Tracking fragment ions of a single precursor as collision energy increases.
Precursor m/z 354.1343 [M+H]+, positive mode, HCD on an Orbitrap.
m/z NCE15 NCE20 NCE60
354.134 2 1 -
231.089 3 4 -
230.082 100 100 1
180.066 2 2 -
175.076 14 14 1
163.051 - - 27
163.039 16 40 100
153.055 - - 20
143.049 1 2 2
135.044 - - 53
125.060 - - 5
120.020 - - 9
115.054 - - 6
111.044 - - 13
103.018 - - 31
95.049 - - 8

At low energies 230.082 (C13H12NO3+) dominates the spectrum; 163.039 (C9H7O3+) does so at high energies.
Question: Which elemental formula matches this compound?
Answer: C20H19NO5
Question: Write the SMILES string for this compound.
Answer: COC(=O)c1ccc(C(=O)NCC#CCOc2ccccc2OC)cc1
